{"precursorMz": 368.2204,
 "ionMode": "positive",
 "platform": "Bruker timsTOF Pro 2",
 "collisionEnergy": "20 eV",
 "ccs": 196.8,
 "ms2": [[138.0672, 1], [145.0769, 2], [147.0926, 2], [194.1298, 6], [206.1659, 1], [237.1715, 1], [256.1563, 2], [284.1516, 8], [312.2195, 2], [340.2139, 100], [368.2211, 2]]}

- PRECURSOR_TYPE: [M+H]+
- Identify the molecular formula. C19H25N7O
- Functional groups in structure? amide, benzene ring, pyrazole
- SMILES: CCc1c(NC(=O)C(C)n2nnc(-c3ccccc3)n2)cnn1CC(C)C
- Known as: N-[5-ethyl-1-(2-methylpropyl)-1H-pyrazol-4-yl]-2-(5-phenyl-2H-1,2,3,4-tetrazol-2-yl)propanamide
